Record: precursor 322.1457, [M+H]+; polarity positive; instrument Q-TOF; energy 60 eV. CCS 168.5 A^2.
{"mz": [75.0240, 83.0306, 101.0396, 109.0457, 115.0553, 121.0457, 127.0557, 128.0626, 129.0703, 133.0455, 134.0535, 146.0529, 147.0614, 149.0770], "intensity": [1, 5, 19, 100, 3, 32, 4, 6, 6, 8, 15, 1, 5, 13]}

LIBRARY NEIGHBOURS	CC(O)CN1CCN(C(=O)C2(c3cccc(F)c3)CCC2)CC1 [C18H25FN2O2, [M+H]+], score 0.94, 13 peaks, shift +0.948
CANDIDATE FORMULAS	C10H17F6N5 (-1.2 ppm), C17H20FNO4 (+2.5 ppm), C14H25Cl2N3O (+3.0 ppm), C11H22F3NO6 (-4.7 ppm), C15H17F2N5O (-5.3 ppm); 34 CHNOPSFCl formulas within 10 ppm
FORMULA	C17H20FNO4
PRECURSOR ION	C17H21FNO4+
FRAGMENTS	149.0770 C10H10F+, 147.0614 C10H8F+, 134.0535 C9H7F+, 133.0455 C9H6F+, 129.0703 C10H9+, 121.0457 C8H6F+, 109.0457 C7H6F+
NAME	2-{4-[1-(3-fluorophenyl)cyclobutanecarbonyl]morpholin-2-yl}acetic acid
SMILES	O=C(O)CC1CN(C(=O)C2(c3cccc(F)c3)CCC2)CCO1
